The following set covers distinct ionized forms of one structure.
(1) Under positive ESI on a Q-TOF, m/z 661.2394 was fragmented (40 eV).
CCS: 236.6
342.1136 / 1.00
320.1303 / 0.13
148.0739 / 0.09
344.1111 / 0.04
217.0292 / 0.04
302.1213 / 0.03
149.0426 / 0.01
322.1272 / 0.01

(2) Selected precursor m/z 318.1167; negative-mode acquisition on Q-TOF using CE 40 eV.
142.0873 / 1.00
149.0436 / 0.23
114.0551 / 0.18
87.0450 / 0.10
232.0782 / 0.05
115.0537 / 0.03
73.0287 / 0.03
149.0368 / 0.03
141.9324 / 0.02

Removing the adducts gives 319.1251 from 661.2394 as [2M+Na]+; 319.1240 from 318.1167 as [M-H]-.
What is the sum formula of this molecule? C17H21NO3S. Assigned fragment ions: from the [2M+Na]+ precursor, 342.1136 C17H21NNaO3S+, 302.1213 C17H20NO2S+, 217.0292 C10H10NaO2S+, 148.0739 C7H11NNaO+. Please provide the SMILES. CC(CN(C(=O)C1SCCc2ccccc21)C1CC1)C(=O)O. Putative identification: 3-[N-cyclopropyl-1-(3,4-dihydro-1H-2-benzothiopyran-1-yl)formamido]-2-methylpropanoic acid.
